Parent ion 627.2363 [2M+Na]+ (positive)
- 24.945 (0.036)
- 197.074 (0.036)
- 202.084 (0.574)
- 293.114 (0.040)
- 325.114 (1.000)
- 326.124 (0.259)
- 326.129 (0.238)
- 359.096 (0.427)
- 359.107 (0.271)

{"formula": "C14H17F3N2O2", "precursor_ion": "C28H34F6N4NaO4+", "rdbe": "6", "smiles": "C(=O)(c1ccncc1C(F)(F)F)N1CC(C)OC(C)(C)C1", "instrument": "Bruker timsTOF Pro 2", "collision_energy": "40 eV", "ccs": "242.0"}
